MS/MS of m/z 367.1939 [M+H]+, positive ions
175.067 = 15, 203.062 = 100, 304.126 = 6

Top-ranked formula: C21H23FN4O. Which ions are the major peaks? 304.126 C19H15FN3+; 203.062 C11H8FN2O+; 175.067 C10H8FN2+. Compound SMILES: Cc1nc2cc(F)cc(C(=O)NCC(c3ccccc3)N(C)C)c2nc1C. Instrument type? Bruker timsTOF Pro 2. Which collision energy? 40 eV. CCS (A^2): 190.0.
